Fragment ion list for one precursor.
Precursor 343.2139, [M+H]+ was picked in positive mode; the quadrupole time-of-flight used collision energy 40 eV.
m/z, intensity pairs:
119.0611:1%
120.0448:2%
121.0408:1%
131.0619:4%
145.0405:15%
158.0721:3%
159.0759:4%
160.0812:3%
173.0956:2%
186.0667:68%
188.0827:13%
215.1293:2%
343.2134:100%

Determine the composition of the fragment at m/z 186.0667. C10H8N3O+
Product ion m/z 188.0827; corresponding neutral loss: C9H17NO
What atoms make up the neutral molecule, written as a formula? C19H26N4O2
Tentative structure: Cc1c(C(=O)N2CCOC(C(C)(C)C)CC2)cnn1-c1ccncc1
